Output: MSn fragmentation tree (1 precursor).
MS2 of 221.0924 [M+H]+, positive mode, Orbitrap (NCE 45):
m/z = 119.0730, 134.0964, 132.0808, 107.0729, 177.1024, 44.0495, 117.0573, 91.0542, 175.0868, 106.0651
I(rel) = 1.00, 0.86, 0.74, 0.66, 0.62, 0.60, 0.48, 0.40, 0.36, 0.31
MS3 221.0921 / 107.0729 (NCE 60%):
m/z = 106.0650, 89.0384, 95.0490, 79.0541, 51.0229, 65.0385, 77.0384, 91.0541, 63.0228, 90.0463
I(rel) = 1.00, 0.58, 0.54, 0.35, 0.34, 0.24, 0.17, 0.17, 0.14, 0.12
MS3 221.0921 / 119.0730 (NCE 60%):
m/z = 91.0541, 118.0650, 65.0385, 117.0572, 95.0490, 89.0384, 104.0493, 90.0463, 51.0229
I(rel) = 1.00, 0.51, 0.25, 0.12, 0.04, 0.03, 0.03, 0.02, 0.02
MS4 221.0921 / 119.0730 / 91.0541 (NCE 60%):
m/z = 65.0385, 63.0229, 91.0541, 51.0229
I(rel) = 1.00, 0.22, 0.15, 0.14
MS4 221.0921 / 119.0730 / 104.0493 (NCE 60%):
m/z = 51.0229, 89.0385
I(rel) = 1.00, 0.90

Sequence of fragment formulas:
C11H13N2O3+, minus C4H4NO3 gives C7H9N+
C11H13N2O3+, minus C3H4NO3 gives C8H9N+, minus CH2N gives C7H7+
C11H13N2O3+, minus C3H4NO3 gives C8H9N+, minus CH3 gives C7H6N+
Determine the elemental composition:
C11H12N2O3
Suggested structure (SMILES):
N1(c2ccc(C(=O)O)cc2C)CCNC1=O
